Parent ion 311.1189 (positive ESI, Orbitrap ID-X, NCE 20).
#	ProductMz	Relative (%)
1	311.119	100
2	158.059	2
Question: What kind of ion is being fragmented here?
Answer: [M+H]+
Question: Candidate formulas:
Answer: C18H15FN2O2 (-0.4 ppm), C12H21Cl2FN4 (-3.6 ppm), C13H15F5N2O (+3.8 ppm); 24 CHNOPSFCl formulas within 5 ppm
Question: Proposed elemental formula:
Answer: C18H15FN2O2
Question: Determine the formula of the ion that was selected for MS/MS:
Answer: C18H16FN2O2+
Question: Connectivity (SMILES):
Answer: O=C(Cc1ccc(F)cc1)NCc1ccc(-c2ccoc2)nc1
